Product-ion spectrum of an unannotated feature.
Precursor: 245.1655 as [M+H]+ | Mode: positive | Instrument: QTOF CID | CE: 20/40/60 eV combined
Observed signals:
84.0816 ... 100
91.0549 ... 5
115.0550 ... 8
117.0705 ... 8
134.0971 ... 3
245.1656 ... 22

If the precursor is [M+H]+, then M = 245.1655 - 1.0073 = 244.1582 Da.
6 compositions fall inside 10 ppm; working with C15H20N2O (+2.7 ppm; RDBE 7).
Can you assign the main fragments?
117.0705 C9H9+, loss of C6H12N2O
115.0550 C9H7+, loss of C6H14N2O
91.0549 C7H7+, loss of C8H14N2O; benzyl/tropylium
84.0816 C5H10N+, loss of C10H11NO; tetrahydropyridinium (piperidine type)
Substructure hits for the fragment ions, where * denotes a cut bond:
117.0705 *CC1Cc2ccccc21
115.0550 *CC1Cc2ccccc21
91.0549 *Cc1ccccc1*
84.0816 *C1CCCCN1
So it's O=C(NCC1Cc2ccccc21)C1CCCCN1, which fits C15H20N2O.
